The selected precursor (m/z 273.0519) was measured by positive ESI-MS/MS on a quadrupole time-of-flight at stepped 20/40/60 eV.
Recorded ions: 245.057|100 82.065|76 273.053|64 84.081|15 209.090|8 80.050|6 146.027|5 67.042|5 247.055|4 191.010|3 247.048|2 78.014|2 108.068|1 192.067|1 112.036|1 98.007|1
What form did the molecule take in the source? [M+H-NH3]+
Which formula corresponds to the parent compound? C8H14F3N3O3S
Assigned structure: NS(=O)(=O)N1CCC(C(=O)NCC(F)(F)F)CC1
